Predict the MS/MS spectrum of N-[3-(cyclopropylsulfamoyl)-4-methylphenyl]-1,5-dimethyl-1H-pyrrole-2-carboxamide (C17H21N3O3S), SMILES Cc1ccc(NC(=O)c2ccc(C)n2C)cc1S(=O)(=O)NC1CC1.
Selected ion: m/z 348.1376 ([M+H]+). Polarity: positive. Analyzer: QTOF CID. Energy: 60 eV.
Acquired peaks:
**high [30-100%]** 122.061
**mid [5-30%]** 80.050; 81.058; 94.066; 96.081; 183.093; 193.077; 194.084; 197.071; 211.087
**low [0-5%]** 143.074; 168.078; 169.076
CCS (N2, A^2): 186.7
